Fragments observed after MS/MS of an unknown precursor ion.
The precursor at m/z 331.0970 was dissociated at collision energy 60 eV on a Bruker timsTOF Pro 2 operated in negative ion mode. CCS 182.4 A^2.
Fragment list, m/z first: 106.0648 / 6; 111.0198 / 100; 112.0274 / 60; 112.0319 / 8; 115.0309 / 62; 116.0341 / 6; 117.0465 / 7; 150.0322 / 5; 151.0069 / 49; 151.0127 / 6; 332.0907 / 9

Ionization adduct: [M-H]-. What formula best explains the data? C16H17ClN4O2. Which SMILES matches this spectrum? CC1(C2CCN(c3c(Cl)cccc3C#N)CC2)NC(=O)NC1=O.
